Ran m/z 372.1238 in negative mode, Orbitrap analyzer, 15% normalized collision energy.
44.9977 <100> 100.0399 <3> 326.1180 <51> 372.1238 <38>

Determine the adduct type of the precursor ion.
[M+HCOO]-
Which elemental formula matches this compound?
C14H21N3O4S
What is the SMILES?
CN(c1cccc(CNC(=O)NC2(C)COC2)c1)S(C)(=O)=O
